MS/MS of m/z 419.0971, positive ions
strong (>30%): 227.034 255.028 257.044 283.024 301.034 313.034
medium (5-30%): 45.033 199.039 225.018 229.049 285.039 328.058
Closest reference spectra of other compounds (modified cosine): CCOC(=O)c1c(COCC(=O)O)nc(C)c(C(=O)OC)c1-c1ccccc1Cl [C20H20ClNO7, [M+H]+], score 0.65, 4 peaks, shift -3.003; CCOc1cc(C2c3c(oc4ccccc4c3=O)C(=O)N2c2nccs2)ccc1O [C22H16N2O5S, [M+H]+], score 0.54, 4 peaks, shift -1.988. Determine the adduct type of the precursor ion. [M+H]+. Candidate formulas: C20H18O10 (-0.4 ppm), C14H25ClFN2O5PS (+0.9 ppm), C20H9F3N8 (-1.0 ppm), C19H22ClF2O4P (-3.4 ppm); 130 CHNOPSFCl formulas within 5 ppm. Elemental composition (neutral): C20H18O10. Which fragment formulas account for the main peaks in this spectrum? 328.058 C17H12O7+; 313.034 C16H9O7+. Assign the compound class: Hydrolyzable tannins. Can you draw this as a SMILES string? COC(=O)c1cc(OC)c2c(c1-c1c(C(=O)OC)cc(OC)c3c1OCO3)OCO2. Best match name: Bifendate. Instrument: Orbitrap ID-X. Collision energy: NCE 60%.
